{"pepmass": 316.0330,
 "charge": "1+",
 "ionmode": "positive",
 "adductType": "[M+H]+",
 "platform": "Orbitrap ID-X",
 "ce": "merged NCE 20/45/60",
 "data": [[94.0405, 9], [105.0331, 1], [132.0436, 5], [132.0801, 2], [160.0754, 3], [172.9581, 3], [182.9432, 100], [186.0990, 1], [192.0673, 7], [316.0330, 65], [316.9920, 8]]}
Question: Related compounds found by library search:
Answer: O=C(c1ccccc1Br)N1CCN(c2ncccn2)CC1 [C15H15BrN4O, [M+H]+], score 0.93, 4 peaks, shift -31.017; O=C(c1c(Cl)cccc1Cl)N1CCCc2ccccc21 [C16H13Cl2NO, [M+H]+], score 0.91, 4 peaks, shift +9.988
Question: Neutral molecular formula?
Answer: C16H14BrNO
Question: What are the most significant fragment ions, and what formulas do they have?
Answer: 182.9432 C7H4BrO+; 160.0754 C10H10NO+; 132.0436 C8H6NO+
Question: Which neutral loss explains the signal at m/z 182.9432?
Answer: C9H11N
Question: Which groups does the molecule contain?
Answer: amide, benzene ring, aryl bromide
Question: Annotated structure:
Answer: c1(Br)ccccc1C(=O)N1CCCc2ccccc21
